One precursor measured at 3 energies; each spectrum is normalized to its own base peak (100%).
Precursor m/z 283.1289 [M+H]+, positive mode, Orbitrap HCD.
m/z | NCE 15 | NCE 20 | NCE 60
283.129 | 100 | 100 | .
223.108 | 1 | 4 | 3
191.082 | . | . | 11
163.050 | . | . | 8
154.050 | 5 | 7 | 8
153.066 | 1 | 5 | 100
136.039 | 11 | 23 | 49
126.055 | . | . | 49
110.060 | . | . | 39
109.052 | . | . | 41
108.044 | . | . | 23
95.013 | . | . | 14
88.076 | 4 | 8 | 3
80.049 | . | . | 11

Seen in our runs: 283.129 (C13H19N2O5+) tops the low-energy scan, 153.066 (C7H9N2O2+) tops the high-energy scan.
- Major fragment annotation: 191.082 C10H11N2O2+; 153.066 C7H9N2O2+; 136.039 C7H6NO2+; 126.055 C6H8NO2+; 110.060 C6H8NO+; 109.052 C6H7NO+; 108.044 C6H6NO+; 95.013 C5H3O2+
- Formula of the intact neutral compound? C13H18N2O5
- Candidate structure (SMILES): COCC(C)(CC(=O)O)NC(=O)c1ccc(=O)n(C)c1
